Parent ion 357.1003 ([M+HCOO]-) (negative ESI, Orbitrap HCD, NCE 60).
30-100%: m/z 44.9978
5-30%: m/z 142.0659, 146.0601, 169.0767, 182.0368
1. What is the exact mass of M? 312.1029
2. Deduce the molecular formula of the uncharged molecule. C18H17ClN2O
3. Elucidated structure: O=C(CCc1ccc2cc[nH]c2c1)NCc1cccc(Cl)c1
4. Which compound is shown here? N-[(3-CHLOROPHENYL)METHYL]-3-(1H-INDOL-6-YL)PROPANAMIDE
